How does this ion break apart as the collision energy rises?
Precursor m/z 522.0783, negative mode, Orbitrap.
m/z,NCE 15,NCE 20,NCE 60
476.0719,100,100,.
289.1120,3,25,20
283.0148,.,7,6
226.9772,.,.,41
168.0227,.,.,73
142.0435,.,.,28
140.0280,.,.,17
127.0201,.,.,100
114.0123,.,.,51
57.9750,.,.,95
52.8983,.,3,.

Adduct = [M+HCOO]-
Fragments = 476.0719 C21H20Cl2N5O2S-; 168.0227 C8H7ClNO-; 142.0435 C7H9ClN-; 57.9750 CNS-
Formula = C21H21Cl2N5O2S
Smiles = CC(NC(=O)CSc1nnc(CC(=O)Nc2ccc(Cl)c(Cl)c2)n1C)c1ccccc1
